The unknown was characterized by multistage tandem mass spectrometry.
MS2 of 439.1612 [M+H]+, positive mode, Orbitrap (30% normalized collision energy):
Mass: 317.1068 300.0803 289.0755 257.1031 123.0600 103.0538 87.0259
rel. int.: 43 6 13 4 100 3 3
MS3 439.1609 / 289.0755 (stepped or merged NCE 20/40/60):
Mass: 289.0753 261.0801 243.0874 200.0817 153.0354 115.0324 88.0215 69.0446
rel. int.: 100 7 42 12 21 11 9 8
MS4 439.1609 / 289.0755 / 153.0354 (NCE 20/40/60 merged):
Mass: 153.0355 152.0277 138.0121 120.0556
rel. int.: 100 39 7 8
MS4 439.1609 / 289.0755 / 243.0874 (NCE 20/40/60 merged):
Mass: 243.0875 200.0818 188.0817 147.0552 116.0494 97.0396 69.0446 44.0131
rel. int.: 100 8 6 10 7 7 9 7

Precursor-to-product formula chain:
C23H24FN4O2S+, minus C10H11F gives C13H13N4O2S+, minus C7H6NO2 gives C6H7N3S+
C23H24FN4O2S+, minus C10H11F gives C13H13N4O2S+, minus CH2S gives C12H11N4O2+
{"formula": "C23H23FN4O2S", "smiles": "CC(NC(=O)c1ccc(Oc2nccnc2N2CCSCC2)cc1)c1ccc(F)cc1"}
